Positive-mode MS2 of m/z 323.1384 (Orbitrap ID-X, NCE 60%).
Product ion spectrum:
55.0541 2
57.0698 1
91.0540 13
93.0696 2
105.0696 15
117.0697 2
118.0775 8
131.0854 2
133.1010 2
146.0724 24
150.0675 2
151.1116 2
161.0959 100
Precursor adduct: [M+H]+
Composition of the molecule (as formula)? C19H18N2O3
Compound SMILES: CC(C)(C)c1ccc(C(=O)NN2C(=O)c3ccccc3C2=O)cc1
Which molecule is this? 4-tert-butyl-N-(1,3-dioxo-1,3-dihydro-2H-isoindol-2-yl)benzamide
